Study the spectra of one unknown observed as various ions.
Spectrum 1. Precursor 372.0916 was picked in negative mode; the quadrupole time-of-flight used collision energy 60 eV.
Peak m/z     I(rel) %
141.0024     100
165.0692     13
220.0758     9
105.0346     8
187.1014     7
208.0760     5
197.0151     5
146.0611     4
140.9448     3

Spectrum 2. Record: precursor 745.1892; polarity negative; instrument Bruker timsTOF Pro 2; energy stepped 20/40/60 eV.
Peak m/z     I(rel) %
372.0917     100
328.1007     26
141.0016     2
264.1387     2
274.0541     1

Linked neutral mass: 373.0989 from 372.0916 as [M-H]-; 373.0982 from 745.1892 as [2M-H]-
Empirical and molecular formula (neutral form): C19H19NO5S
Top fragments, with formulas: from the [M-H]- precursor, 197.0151 C8H7NO3S-; 187.1014 C12H13NO-; 146.0611 C9H8NO-; 141.0024 C6H5O2S-; 105.0346 C7H5O-
Identify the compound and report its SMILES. O=C(O)C1CCN(C(=O)c2cccc(CS(=O)(=O)c3ccccc3)c2)C1
Substance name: 1-{3-[(benzenesulfonyl)methyl]benzoyl}pyrrolidine-3-carboxylic acid
